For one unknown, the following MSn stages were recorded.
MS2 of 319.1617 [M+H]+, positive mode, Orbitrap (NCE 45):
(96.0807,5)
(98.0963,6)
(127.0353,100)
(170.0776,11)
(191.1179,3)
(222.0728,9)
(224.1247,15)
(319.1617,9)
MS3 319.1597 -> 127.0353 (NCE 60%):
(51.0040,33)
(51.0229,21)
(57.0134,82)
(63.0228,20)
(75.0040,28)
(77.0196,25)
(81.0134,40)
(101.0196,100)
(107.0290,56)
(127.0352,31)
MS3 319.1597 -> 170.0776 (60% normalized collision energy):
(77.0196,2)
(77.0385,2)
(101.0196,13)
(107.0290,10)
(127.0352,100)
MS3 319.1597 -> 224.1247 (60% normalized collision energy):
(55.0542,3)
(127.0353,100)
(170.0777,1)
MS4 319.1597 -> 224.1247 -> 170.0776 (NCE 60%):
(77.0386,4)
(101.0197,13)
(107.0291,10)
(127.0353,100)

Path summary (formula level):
C18H21F2N2O+ -(C11H16N2O)-> C7H5F2+
C18H21F2N2O+ -(C9H11NO)-> C9H10F2N+
C18H21F2N2O+ -(C5H5NO)-> C13H16F2N+ -(C4H6)-> C9H10F2N+
FORMULA	C18H20F2N2O
SMILES	C1CCC(COc2ccncc2)CN1Cc1c(F)cccc1F
